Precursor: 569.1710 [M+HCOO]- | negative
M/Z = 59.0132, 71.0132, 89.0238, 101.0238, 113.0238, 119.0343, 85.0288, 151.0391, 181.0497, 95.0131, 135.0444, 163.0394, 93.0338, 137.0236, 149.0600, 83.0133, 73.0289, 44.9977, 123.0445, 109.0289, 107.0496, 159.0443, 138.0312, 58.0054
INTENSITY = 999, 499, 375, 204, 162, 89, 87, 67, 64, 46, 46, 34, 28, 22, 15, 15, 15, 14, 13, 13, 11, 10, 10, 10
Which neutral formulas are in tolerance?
C16H31F6N2O8P (+1.1 ppm), C23H26F2N4O8 (+1.8 ppm), C21H32O15 (-2.5 ppm), C16H35ClFN6O6PS (-4.0 ppm), C23H30Cl2N6O4 (+4.3 ppm); 243 CHNOPSFCl formulas within 5 ppm
Which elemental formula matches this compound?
C21H32O15
Give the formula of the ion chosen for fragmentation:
C22H33O17-
Based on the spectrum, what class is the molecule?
Organic oxygen compounds / Organooxygen compounds
Output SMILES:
OCC1OC(OCC2OC(OC3OC=CC4C(O)C5OC5(CO)C34)C(O)C(O)C2O)C(O)C(O)C1O
Substance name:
Rehmannioside A
Literature-reported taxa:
Rehmannia glutinosa
Which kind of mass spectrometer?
Orbitrap ID-X
Collision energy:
60% (normalized)
